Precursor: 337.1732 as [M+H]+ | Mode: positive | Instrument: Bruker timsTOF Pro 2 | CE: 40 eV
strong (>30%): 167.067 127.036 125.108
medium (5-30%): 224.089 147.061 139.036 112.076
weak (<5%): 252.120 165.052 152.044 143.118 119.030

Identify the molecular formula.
C18H22F2N2O2
What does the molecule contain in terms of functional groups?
amide; lactam; benzene ring; aryl fluoride
Structure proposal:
CN(CCN1CCCC1=O)C(=O)C1(c2ccc(F)cc2F)CCC1
